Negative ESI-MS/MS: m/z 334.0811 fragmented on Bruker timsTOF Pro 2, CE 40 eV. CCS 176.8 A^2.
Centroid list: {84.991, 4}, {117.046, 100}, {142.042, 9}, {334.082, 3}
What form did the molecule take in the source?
[M-H]-
Uncharged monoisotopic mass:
335.0882
Which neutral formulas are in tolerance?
C16H12F3N3O2 (+0.6 ppm), C11H13ClF3N7 (+3.2 ppm), C15H17ClF3NO2 (-4.8 ppm), C9H23FN3O3PS2 (-5.6 ppm), C11H15F2N5O3S (+6.0 ppm); 81 CHNOPSFCl formulas within 10 ppm
Write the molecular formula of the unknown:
C16H12F3N3O2
Neutral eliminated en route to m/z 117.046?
C9H6F3NO2
SMILES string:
FC(F)(F)Oc1ccccc1CNC(=O)c1c[nH]c2ncccc12
